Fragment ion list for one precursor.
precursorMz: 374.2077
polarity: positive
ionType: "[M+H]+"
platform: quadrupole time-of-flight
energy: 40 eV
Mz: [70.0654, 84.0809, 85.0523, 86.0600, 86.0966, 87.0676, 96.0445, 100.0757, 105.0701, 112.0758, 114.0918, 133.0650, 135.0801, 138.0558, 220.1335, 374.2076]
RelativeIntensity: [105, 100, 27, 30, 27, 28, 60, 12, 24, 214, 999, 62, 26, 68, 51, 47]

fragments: 114.0918 C6H12NO+, 112.0758 C6H10NO+, 70.0654 C4H8N+
formula: C20H27N3O4
rdbe: 9
smiles: C(CN1CCOCC1)Oc1cccc(CNC(=O)c2c(CC)noc2C)c1
name: 3-ethyl-5-methyl-N-({3-[2-(morpholin-4-yl)ethoxy]phenyl}methyl)-1,2-oxazole-4-carboxamide
